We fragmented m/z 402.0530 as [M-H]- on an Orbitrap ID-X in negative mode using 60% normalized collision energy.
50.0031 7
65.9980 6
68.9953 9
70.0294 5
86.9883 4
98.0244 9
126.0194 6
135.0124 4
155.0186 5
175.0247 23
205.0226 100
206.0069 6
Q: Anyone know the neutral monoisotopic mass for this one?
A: 403.0603
Q: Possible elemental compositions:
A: C13H11F6N3O5 (0.0 ppm), C17H6F5N7 (-0.5 ppm), C11H20Cl2F4N3O2P (-0.9 ppm), C14H16ClFN5O4P (-2.4 ppm), C12H15ClF4N5O2P (+3.7 ppm); 112 CHNOPSFCl formulas within 5 ppm
Q: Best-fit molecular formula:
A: C13H11F6N3O5
Q: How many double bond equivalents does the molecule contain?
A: 7
Q: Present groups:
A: amide, alcohol, nitro, benzene ring, trifluoromethyl
Q: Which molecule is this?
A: Topilutamide
Q: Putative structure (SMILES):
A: CC(O)(CNC(=O)C(F)(F)F)C(=O)Nc1ccc([N+](=O)[O-])c(C(F)(F)F)c1
